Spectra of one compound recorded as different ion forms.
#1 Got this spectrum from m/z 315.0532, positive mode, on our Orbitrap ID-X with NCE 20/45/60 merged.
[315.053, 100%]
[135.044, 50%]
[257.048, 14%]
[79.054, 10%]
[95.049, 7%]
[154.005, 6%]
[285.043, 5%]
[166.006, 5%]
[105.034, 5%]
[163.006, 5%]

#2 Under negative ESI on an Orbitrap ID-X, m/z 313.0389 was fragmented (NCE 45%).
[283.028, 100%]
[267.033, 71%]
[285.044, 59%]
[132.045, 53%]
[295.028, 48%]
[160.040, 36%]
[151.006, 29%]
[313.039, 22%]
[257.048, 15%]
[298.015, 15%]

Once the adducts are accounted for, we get 314.0459 from 315.0532 as [M+H]+; 314.0462 from 313.0389 as [M-H]-.
Formula	C16H11ClN2O3
Fragments	from the [M-H]- precursor, 295.028 C16H8ClN2O2-; 285.044 C15H10ClN2O2-; 283.028 C15H8ClN2O2-; 267.033 C15H8ClN2O-; 151.006 C7H4ClN2-
Smiles	O=c1[nH]c(Cc2cccc3c2OCO3)nc2cc(Cl)ccc12
